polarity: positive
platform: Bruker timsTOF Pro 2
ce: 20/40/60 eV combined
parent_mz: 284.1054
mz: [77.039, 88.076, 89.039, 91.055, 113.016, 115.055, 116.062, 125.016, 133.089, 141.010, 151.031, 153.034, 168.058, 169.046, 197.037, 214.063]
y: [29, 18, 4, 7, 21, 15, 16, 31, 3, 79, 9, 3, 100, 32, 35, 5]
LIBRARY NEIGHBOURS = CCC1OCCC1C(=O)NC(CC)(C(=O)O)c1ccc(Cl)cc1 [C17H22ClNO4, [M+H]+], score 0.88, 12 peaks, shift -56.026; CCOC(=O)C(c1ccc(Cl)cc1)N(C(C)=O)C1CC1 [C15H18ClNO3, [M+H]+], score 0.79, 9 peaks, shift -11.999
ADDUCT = [M+H]+
CANDIDATE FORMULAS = C14H18ClNO3 (+2.1 ppm), C20H13NO (-5.6 ppm), C12H15ClFN5 (-6.6 ppm), C9H18FN3O4S (-7.4 ppm); 30 CHNOPSFCl formulas within 10 ppm
FORMULA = C14H18ClNO3
PRECURSOR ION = C14H19ClNO3+
FRAGMENTS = 197.037 C10H10ClO2+, 168.058 C9H11ClN+, 141.010 C7H6ClO+
DIAGNOSTIC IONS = 125.016 = chlorobenzyl, 77.039 = phenyl
GROUPS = carboxylic acid; amide; benzene ring; aryl chloride
SMILES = CCC(NC(=O)C(C)C)(C(=O)O)c1ccc(Cl)cc1
